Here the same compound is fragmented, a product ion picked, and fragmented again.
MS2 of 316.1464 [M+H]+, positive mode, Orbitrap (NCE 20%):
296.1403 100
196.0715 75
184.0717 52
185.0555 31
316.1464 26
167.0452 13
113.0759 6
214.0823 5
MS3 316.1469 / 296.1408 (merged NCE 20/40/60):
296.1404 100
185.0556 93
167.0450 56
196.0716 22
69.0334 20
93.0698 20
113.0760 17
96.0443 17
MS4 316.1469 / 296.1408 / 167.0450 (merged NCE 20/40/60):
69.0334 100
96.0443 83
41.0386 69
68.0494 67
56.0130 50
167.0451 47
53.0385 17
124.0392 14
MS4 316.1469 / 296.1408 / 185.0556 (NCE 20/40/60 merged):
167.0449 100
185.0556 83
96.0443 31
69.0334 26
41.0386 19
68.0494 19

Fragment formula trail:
C14H20F2N3O3+, minus FH gives C14H19FN3O3+, minus C7H12FN gives C7H7N2O3+
1. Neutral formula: C14H19F2N3O3
2. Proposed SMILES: O=C1NC(=O)C2CN(C(=O)NCC3CCCCC3(F)F)CC12
